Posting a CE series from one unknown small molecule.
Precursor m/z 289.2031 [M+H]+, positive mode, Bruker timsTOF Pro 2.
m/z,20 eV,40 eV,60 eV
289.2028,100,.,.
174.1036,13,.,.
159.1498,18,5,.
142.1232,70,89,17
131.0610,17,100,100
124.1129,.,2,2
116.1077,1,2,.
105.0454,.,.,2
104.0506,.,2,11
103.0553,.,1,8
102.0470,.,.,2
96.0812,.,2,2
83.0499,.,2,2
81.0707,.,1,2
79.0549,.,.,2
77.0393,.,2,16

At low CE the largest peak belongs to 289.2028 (C16H25N4O+); by high CE, 131.0610 (C8H7N2+) is largest.
FRAGMENTS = 174.1036 C10H12N3+, 159.1498 C8H19N2O+, 142.1232 C8H16NO+, 131.0610 C8H7N2+, 77.0393 C6H5+
FORMULA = C16H24N4O
SMILES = [nH]1ncc2cccc(CNCCN3CCC(CO)CC3)c12
